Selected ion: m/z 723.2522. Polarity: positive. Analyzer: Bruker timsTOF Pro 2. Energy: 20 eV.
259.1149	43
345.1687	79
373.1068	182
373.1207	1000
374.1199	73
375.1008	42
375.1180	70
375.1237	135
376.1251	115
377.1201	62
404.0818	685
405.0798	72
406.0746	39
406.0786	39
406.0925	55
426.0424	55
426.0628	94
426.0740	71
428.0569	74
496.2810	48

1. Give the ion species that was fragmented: [2M+Na]+
2. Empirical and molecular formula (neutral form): C17H20ClFN4O
3. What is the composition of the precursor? C34H40Cl2F2N8NaO2+
4. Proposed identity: 4-(4-chloro-3-fluorophenyl)-1-(4,5-dimethyl-1H-pyrazole-3-carbonyl)-2-methylpiperazine
5. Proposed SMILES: Cc1[nH]nc(C(=O)N2CCN(c3ccc(Cl)c(F)c3)CC2C)c1C
